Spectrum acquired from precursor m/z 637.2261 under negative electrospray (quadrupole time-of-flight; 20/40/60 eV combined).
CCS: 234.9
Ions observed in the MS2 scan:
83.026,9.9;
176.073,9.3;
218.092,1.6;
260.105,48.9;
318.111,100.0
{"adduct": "[2M-H]-", "formula": "C15H17N3O5", "smiles": "Cc1nc(C(C)(C)NC(=O)c2cccc(OCC(=O)O)c2)no1", "name": "2-(3-{[2-(5-methyl-1,2,4-oxadiazol-3-yl)propan-2-yl]carbamoyl}phenoxy)acetic acid"}
